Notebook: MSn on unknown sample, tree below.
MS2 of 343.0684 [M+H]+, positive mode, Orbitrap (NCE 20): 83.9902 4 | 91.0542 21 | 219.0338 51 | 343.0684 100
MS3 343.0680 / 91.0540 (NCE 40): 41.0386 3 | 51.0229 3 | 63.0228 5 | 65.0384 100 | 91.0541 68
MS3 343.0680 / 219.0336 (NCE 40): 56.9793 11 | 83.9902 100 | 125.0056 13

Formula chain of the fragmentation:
C16H15N4OS2+, minus C9H8N4OS2 gives C7H7+
C16H15N4OS2+, minus C7H8S gives C9H7N4OS+
Best-fit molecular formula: C16H14N4OS2
Propose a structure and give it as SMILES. Cc1occc1-c1nn2c(CSCc3ccccc3)nnc2s1
